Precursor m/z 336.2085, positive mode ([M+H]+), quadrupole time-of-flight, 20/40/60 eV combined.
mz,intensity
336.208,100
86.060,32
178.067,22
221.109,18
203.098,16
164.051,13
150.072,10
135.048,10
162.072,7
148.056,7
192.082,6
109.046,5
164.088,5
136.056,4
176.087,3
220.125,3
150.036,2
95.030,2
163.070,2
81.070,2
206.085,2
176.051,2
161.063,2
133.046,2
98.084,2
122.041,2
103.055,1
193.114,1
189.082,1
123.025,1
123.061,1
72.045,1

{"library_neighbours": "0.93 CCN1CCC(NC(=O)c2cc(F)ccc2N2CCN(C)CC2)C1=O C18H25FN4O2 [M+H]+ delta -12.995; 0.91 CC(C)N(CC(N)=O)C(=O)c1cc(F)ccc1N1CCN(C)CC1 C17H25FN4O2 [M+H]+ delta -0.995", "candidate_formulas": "C19H30NO2P (-0.6 ppm), C18H26FN3O2 (+0.9 ppm), C15H30FN3O2S (-9.1 ppm), C13H24F3N7 (-9.9 ppm); 19 CHNOPSFCl formulas within 10 ppm", "formula": "C18H26FN3O2", "groups": "amide; alcohol; tertiary amine; aniline nitrogen; benzene ring; piperazine; aryl fluoride", "smiles": "CN1CCN(c2ccc(F)cc2C(=O)NC2CCC(O)CC2)CC1", "name": "5-fluoro-N-(4-hydroxycyclohexyl)-2-(4-methylpiperazin-1-yl)benzamide"}
